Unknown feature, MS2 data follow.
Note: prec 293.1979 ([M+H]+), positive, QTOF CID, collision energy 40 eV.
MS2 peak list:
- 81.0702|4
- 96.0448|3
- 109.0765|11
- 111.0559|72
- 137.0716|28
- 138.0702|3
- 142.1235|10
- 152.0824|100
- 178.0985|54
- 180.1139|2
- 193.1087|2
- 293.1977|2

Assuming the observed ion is [M+H]+, M is 293.1979 - 1.0073 = 292.1906 Da.
10 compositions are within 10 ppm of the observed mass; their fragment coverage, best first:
C15H24N4O2 +2.4 ppm, 99%
C10H25ClN8 +5.3 ppm, 65%
C8H21FN10O +7.7 ppm, 55%
C12H28N4O2S -9.2 ppm, 6%
C8H24N10S 0.0 ppm, 5%
The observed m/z 142.1235 matches C8H16NO+, which is contained in C15H24N4O2 and absent from C10H25ClN8.
C15H24N4O2 accounts for the largest share of fragment intensity and is selected (+2.4 ppm, RDBE 6).
Assign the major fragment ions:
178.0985 C9H12N3O+, loss of C6H13NO
152.0824 C7H10N3O+, loss of C8H15NO
137.0716 C7H9N2O+, loss of C8H16N2O
111.0559 C5H7N2O+, loss of C10H18N2O
109.0765 C6H9N2+, loss of C9H16N2O2
Annotation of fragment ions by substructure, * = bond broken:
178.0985 *CCN(CC*)c1cc(OC)ncn1
111.0559 *c1cc(OC)ncn1
The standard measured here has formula C15H24N4O2 and structure COc1cc(N2CCN(CC3CCCCO3)CC2)ncn1.
